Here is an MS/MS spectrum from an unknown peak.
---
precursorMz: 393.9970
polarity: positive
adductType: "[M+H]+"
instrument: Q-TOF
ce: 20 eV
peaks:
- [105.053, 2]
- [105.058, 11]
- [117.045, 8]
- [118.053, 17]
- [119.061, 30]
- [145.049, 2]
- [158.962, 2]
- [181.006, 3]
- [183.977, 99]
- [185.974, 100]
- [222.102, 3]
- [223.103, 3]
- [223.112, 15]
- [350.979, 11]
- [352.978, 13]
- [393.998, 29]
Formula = C14H12BrN5O2S
Smiles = c1(-n2cnnn2)cccc(S(=O)(=O)Nc2ccc(Br)c(C)c2)c1
